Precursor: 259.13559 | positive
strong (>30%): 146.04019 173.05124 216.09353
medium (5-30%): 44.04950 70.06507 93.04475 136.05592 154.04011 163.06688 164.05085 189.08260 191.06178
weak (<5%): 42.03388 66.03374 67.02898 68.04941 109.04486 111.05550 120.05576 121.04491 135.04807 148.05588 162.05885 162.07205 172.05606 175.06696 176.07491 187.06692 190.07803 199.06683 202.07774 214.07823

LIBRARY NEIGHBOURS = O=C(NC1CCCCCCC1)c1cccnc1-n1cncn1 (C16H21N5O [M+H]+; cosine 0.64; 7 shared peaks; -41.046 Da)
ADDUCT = [M+H]+
NEUTRAL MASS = 258.1281
FORMULA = C14H15FN4
FRAGMENTS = 216.09353 C12H11FN3+, 173.05124 C10H6FN2+, 44.04950 C2H6N+
SMILES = Fc1ccc(-c2cncc(N3CCNCC3)n2)cc1
NAME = 2-(4-fluorophenyl)-6-(piperazin-1-yl)pyrazine
INSTRUMENT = Orbitrap ID-X
COLLISION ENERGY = NCE 60
